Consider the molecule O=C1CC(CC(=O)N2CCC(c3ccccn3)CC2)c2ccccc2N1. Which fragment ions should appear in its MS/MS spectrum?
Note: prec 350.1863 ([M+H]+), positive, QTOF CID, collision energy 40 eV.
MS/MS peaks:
30-100% at m/z 146.061 [C9H8NO+] / 163.124 [C10H15N2+].
5-30% at m/z 128.050 [C9H6N+] / 146.097 [C10H12N+] / 161.108 [C10H13N2+] / 205.134 [C12H17N2O+].
CCS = 179.9
